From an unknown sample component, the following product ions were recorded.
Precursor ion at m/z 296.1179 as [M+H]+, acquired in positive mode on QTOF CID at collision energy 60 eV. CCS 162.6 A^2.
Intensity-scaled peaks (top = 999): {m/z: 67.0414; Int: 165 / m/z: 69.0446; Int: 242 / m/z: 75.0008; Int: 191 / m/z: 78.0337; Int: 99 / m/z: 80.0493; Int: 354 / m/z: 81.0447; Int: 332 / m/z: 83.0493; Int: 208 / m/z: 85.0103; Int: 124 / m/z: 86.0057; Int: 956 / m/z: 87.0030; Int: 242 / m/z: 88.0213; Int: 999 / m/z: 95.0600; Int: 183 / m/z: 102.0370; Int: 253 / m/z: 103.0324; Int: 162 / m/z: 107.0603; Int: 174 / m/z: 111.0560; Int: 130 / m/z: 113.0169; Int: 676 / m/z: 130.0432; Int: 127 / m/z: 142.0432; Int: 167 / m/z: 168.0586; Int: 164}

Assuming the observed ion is [M+H]+, M is 296.1179 - 1.0073 = 295.1106 Da.
10 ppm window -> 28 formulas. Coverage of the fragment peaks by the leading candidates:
C12H17N5O2S +1.1 ppm, 96%
C9H18FN5O3S -2.8 ppm, 96%
C10H22N3O3PS -4.5 ppm, 96%
Fragment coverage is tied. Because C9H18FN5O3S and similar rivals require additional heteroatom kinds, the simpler C12H17N5O2S is chosen (+1.1 ppm; RDBE 7).
Product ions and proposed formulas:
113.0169 C4H5N2S+, loss of C8H13N3O2
95.0600 C5H7N2+, loss of C7H11N3O2S
87.0030 C2H3N2S+, loss of C10H15N3O2
83.0493 C5H7O+, loss of C7H11N5OS
81.0447 C4H5N2+, loss of C8H13N3O2S
80.0493 C5H6N+, loss of C7H12N4O2S
69.0446 C3H5N2+, loss of C9H13N3O2S
Give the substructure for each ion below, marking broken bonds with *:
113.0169 *c1nc(CC)ns1
87.0030 *c1nsc(*)n1
83.0493 *CC1CCC(*)O1
Output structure CCc1nsc(NCC2CCC(c3nc(C)no3)O2)n1, formula C12H17N5O2S.
